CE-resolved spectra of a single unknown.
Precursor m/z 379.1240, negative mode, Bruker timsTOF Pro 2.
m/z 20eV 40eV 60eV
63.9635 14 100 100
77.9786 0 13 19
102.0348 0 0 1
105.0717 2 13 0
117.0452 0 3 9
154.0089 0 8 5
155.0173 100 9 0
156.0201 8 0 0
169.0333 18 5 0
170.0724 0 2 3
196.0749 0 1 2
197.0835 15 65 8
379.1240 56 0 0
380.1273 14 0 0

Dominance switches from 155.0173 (C7H7O2S-) to 63.9635 (O2S-) across the collision energy range.
1. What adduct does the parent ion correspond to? [M-H]-
2. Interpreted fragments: 197.0835 C11H9N4-, 169.0333 C8H9O2S-, 155.0173 C7H7O2S-, 77.9786 CH2O2S-, 63.9635 O2S-
3. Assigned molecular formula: C20H20N4O2S
4. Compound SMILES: n1c(C)cc2nc(NCCS(=O)(=O)Cc3ccccc3)c3ccccc3n12
